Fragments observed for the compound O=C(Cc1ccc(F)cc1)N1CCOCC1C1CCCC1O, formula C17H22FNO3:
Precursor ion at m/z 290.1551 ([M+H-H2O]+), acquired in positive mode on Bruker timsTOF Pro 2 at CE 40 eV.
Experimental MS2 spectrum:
mass/charge,rel_int,Ion
109.0451,100,C7H6F+
86.0602,63,C4H8NO+
154.1232,48,C9H16NO+
180.0824,22,C10H11FNO+
72.0443,10,C3H6NO+
83.0293,4,
